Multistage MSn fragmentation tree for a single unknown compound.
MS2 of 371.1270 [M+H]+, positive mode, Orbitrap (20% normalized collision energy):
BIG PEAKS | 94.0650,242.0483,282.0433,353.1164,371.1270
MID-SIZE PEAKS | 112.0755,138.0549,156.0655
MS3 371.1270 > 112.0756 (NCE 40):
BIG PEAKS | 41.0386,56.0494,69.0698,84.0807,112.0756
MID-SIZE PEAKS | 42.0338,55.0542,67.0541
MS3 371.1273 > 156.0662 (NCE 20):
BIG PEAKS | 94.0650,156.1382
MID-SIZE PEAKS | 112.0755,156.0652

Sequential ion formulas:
C16H23N2O6S+ -(C10H13NO5S)-> C6H10NO+
C16H23N2O6S+ -(C9H13NO3S)-> C7H10NO3+
{"formula": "C16H22N2O6S", "smiles": "Cc1oc(C(=O)N2CCCC(C(=O)O)C2)cc1S(=O)(=O)N1CCCC1"}
